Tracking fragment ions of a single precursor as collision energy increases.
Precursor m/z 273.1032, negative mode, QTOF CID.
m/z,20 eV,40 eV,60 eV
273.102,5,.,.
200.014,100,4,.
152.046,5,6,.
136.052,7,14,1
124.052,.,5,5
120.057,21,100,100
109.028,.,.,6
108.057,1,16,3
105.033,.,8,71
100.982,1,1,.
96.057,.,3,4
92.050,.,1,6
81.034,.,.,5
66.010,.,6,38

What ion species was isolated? [M-H]-
Formula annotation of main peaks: 200.014 C6H6N3O3S-; 66.010 C2N3-
What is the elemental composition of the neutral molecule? C10H18N4O3S
SMILES: CCc1nnc(S(=O)(=O)CC(=O)N(CC)CC)[nH]1
